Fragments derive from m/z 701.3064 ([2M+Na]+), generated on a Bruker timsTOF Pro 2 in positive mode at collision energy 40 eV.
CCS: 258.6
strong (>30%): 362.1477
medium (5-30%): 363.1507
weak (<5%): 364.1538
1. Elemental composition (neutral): C19H21N3O3
